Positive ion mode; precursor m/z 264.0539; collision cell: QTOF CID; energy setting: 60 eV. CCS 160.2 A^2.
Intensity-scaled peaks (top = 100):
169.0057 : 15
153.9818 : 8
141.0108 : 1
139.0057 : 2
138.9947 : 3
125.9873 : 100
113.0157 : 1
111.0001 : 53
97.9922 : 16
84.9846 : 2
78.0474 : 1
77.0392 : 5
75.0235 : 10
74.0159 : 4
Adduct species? [M+H]+
Elemental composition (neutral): C12H10ClN3O2
Which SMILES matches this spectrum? COc1cc(Cl)ccc1C(=O)Nc1cnccn1
